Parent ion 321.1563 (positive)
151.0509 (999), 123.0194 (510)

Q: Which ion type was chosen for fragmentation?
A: [M+H]+
Q: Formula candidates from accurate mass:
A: C15H20N4O4 (+1.8 ppm), C12H24ClF3N2O2 (+3.7 ppm), C10H21ClN8O2 (+4.4 ppm), C15H20F4N2O (-6.7 ppm); 30 CHNOPSFCl formulas within 10 ppm
Q: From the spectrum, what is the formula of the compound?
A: C15H20N4O4
Q: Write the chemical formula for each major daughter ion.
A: 151.0509 C7H7N2O2+; 123.0194 C5H3N2O2+
Q: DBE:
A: 8
Q: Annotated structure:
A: NC(=O)C12CCOCC1CN(C(=O)c1cnn3c1OCCC3)C2
Q: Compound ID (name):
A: (3aR,7aR)-2-{5H,6H,7H-pyrazolo[3,2-b][1,3]oxazine-3-carbonyl}-octahydropyrano[3,4-c]pyrrole-7a-carboxamide
Q: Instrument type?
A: Bruker timsTOF Pro 2
Q: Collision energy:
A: 40 eV
Q: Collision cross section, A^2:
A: 173.7
